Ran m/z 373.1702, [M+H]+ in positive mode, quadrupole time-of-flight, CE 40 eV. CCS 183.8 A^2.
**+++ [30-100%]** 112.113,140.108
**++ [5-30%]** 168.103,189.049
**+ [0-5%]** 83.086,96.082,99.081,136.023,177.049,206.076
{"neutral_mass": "372.1620", "formula": "C19H24N4O2S", "fragments": "189.049 C10H9N2S+; 140.108 C8H14NO+; 112.113 C7H14N+", "smiles": "O=C(CN1CCCCCCC1=O)NCCc1nc(-c2ccccn2)cs1"}
